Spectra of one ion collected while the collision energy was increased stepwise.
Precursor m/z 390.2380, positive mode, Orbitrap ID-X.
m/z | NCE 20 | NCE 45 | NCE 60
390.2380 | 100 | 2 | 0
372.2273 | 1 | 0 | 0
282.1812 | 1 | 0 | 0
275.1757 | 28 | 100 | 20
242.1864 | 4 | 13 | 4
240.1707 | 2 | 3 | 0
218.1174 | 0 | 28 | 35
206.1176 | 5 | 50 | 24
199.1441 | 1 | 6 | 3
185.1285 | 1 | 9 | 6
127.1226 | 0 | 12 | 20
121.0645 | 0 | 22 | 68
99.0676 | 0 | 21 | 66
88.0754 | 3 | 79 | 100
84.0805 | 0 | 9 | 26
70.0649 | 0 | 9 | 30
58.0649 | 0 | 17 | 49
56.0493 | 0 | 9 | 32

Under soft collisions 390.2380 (C21H32N3O4+) leads; under hard collisions 88.0754 (C4H10NO+) leads.
adduct: [M+H]+
fragments: 275.1757 C16H23N2O2+, 242.1864 C12H24N3O2+, 218.1174 C13H16NO2+, 206.1176 C12H16NO2+, 127.1226 C7H15N2+, 121.0645 C8H9O+, 99.0676 C5H9NO+, 88.0754 C4H10NO+
formula: C21H31N3O4
smiles: COCCN1CCC(N2CCCN(C(=O)COc3cccc(C)c3)CC2)C1=O
name: 1-(2-METHOXYETHYL)-3-{4-[2-(3-METHYLPHENOXY)ACETYL]-1,4-DIAZEPAN-1-YL}PYRROLIDIN-2-ONE
